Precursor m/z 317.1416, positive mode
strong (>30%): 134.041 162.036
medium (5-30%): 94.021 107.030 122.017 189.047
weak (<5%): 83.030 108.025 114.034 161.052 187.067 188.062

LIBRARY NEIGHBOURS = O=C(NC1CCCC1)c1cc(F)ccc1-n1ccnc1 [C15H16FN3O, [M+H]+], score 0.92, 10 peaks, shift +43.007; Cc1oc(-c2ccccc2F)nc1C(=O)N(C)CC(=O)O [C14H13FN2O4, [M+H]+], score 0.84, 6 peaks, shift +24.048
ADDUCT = [M+H]+
FORMULA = C16H17FN4O2
GROUPS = amide; lactam; benzene ring; imidazole; aryl fluoride
NAME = 5-fluoro-2-(1H-imidazol-1-yl)-N-(2-methyl-6-oxopiperidin-3-yl)benzamide
SMILES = CC1NC(=O)CCC1NC(=O)c1cc(F)ccc1-n1ccnc1
INSTRUMENT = Bruker timsTOF Pro 2
COLLISION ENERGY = 60 eV
CCS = 166.4
